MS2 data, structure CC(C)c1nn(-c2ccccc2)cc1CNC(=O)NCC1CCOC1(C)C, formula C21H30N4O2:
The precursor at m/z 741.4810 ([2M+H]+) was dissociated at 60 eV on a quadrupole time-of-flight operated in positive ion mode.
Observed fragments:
> 30 %: 187.1222,199.1216
5–30 %: 242.1283
Ion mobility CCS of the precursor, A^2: 282.4
